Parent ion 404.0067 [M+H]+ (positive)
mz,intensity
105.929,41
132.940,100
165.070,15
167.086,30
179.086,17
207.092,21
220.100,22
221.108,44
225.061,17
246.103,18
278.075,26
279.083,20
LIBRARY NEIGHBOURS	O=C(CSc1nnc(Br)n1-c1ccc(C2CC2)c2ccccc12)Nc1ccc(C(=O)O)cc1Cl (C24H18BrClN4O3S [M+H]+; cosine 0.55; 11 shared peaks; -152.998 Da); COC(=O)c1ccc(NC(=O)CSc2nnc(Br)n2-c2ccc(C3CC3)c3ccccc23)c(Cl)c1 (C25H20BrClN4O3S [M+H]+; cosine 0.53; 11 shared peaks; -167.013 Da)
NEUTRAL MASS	402.9990
FORMULA	C17H14BrN3O2S
FRAGMENTS	279.083 C16H13N3S+; 278.075 C16H12N3S+; 167.086 C13H11+
CLASS	Azoles / Triazoles
GROUPS	carboxylic acid, thioether, benzene ring, aryl bromide
SMILES	O=C(O)CSc1nnc(Br)n1-c1ccc(C2CC2)c2ccccc12
NAME	Lesinurad
INSTRUMENT	Orbitrap ID-X
COLLISION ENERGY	NCE 45%
